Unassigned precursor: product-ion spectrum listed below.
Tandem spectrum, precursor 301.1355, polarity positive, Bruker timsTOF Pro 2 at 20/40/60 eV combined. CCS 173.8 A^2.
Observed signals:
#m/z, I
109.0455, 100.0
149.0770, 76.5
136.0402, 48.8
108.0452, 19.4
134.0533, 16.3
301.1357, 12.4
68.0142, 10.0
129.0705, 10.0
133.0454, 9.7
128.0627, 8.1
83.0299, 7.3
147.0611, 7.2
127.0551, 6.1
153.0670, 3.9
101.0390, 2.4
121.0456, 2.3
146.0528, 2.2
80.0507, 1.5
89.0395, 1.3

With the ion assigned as [M+H]+, the free molecule has mass 301.1355 - 1.0073 = 300.1282.
Accurate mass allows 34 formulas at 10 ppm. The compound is C17H17FN2O2 (+2.7 ppm, 10 rings plus double bonds).
What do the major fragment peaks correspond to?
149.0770 C10H10F+, loss of C7H8N2O2
136.0402 C7H6NO2+, loss of C10H12FN
134.0533 C9H7F+, loss of C8H11N2O2
133.0454 C9H6F+, loss of C8H12N2O2
109.0455 C7H6F+, loss of C10H12N2O2; fluorobenzyl
Fragmentation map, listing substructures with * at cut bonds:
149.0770 *C1CC(c2ccccc2F)C1
136.0402 *C(=O)c1conc1C1CC1
134.0533 *CC(C*)c1ccccc1F
133.0454 *CC(C*)c1ccccc1F
In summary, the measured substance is O=C(NC1CC(c2ccccc2F)C1)c1conc1C1CC1, of composition C17H17FN2O2.
